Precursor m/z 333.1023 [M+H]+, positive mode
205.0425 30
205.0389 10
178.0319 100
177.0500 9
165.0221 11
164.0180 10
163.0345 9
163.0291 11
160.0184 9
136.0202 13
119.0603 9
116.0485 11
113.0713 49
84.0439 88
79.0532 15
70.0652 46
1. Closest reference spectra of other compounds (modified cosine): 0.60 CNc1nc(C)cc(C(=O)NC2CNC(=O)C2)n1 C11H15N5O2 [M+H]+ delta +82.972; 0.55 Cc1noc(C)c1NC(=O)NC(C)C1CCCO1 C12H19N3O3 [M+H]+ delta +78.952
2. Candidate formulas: C15H16N4O3S (+2.1 ppm), C18H12F4N2 (+4.1 ppm), C15H19ClF2N2S (+7.4 ppm), C10H14F2N8OS (-8.8 ppm); 81 CHNOPSFCl formulas within 10 ppm
3. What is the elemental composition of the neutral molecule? C15H16N4O3S
4. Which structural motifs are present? amide, imide, nitrile, urea, thiophene
5. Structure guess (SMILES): O=C1N(CC(=O)Nc2sc3c(c2C#N)CCC3)C(=O)NC1(C)C
6. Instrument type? Bruker timsTOF Pro 2
7. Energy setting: 60 eV
8. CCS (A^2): 181.1
